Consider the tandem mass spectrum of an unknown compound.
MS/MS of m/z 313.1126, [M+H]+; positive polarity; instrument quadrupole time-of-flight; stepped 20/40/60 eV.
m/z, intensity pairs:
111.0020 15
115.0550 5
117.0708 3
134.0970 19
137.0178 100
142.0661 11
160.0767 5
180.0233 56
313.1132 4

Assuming [M+H]+, what neutral mass results? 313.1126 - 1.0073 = 312.1053 Da.
Formula: C16H16N4OS, +2.7 ppm, RDBE 11 (one of 50 candidates at 10 ppm).
Proposed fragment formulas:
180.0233 C7H6N3OS+, loss of C9H11N
160.0767 C10H10NO+, loss of C6H7N3S
142.0661 C10H8N+, loss of C6H9N3OS
137.0178 C6H5N2S+, loss of C10H12N2O
134.0970 C9H12N+, loss of C7H5N3OS
115.0550 C9H7+, loss of C7H10N4OS
Explained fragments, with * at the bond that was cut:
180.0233 *C(=O)NCc1cn2ccsc2n1
160.0767 *C(=O)N1CCc2ccccc2C1
137.0178 *Cc1cn2ccsc2n1
134.0970 *N1CCc2ccccc2C1
Structure: O=C(NCc1cn2ccsc2n1)N1CCc2ccccc2C1 (C16H16N4OS).
